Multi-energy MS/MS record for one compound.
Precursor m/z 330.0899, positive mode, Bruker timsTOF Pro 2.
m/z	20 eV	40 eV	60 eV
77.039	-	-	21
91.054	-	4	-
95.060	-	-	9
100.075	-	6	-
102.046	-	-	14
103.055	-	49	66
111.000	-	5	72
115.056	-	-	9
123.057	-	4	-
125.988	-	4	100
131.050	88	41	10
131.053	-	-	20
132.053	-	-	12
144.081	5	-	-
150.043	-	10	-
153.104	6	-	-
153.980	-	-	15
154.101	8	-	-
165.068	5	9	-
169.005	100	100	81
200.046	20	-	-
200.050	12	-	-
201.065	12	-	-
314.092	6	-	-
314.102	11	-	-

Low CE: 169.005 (C8H6ClO2+) most intense. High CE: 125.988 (C6H3ClO+) most intense.
- Precursor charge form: [M+H-NH3]+
- Major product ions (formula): 200.046 C9H11ClNO2+, 169.005 C8H6ClO2+, 131.050 C9H7O+, 125.988 C6H3ClO+, 111.000 C6H4Cl+, 103.055 C8H7+, 102.046 C8H6+, 77.039 C6H5+
- Which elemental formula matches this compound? C18H19ClN2O3
- Substance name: 3-[1-(4-chloro-2-methoxyphenyl)-N-methylformamido]-3-phenylpropanamide
- SMILES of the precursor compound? C(N)(=O)CC(c1ccccc1)N(C)C(=O)c1ccc(Cl)cc1OC
